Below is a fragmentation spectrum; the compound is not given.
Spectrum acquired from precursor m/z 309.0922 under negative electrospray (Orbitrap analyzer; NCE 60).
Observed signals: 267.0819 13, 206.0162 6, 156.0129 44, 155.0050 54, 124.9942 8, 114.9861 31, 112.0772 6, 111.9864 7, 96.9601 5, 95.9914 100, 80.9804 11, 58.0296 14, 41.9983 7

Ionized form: [M-H]-. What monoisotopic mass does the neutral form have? 310.0987. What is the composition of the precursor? C14H17N2O4S-. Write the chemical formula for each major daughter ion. 267.0819 C12H15N2O3S-; 156.0129 C6H6NO2S-; 155.0050 C6H5NO2S-; 124.9942 C5H3NOS-; 111.9864 C4H2NOS-; 95.9914 C4H2NS-; 80.9804 C4HS-; 58.0296 C2H4NO-. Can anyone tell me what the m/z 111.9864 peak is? C4H2NOS-. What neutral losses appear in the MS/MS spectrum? C2H2O (ketene) to 267.0819. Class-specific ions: 41.9983 = cyanate. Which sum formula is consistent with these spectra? C14H18N2O4S. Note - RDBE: 7. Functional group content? ester; amide; methoxy; pyrrolidine; thiophene. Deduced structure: COC(=O)c1csc(NC(=O)C2(C)CCN(C(C)=O)C2)c1.
